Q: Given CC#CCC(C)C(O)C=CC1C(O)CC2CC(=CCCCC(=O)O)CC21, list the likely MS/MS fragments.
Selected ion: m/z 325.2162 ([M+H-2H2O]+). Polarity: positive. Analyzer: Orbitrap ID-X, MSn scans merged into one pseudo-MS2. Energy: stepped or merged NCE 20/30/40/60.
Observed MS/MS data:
#m/z,intensidade %,atribuição
325.2176,45.7,C22H29O2+
197.1328,64.6,C15H17+
183.1171,70.8,C14H15+
165.0700,74.2,
159.1169,96.6,C12H15+
153.0700,32.8,C12H9+
152.0622,100.0,
145.1012,59.2,C11H13+
129.0698,32.4,C10H9+
105.0699,44.3,C8H9+
91.0542,32.3,C7H7+
